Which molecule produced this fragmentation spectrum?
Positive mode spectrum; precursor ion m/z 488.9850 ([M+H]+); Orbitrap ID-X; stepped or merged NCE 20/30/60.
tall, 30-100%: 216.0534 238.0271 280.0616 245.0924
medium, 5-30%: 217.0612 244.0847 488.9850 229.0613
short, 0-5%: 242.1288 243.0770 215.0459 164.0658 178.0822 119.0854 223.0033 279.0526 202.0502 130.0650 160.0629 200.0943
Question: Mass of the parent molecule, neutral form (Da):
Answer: 487.9767
Question: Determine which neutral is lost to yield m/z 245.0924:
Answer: C6H3Cl3O2S
Question: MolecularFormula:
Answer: C19H15Cl3N2O5S
Question: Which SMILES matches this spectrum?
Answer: O=C(O)c1cc2c(Cl)c(N3CCN(S(=O)(=O)c4c(Cl)cccc4Cl)CC3)ccc2o1
Question: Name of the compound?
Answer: Vonafexor
